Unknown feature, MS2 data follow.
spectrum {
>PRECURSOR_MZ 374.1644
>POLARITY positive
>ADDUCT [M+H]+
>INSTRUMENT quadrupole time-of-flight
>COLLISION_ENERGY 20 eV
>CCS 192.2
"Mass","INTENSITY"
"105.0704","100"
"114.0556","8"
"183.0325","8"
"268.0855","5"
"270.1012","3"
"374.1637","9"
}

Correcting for [M+H]+, the parent compound comes out at 374.1644 - 1.0073 = 373.1571 Da.
There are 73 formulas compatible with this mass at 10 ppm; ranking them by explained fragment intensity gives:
C18H23N5O2S -0.3 ppm, 100%
C15H21F2N5O4 +2.6 ppm, 100%
C17H27NO6S +3.3 ppm, 100%
C20H24ClN3O2 +3.8 ppm, 100%
C19H24N3O3P +4.3 ppm, 100%
Product-ion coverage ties C20H24ClN3O2 with C18H23N5O2S; formula assigned as C20H24ClN3O2 (+3.8 ppm, RDBE 10).
Fragment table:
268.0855 C12H15ClN3O2+, loss of C8H10
183.0325 C8H8ClN2O+, loss of C12H17NO
114.0556 C5H8NO2+, loss of C15H17ClN2
105.0704 C8H9+, loss of C12H16ClN3O2
Structure: CCN(Cc1ccccc1C)c1ncc(C(=O)N2CCOCC2)cc1Cl (C20H24ClN3O2).
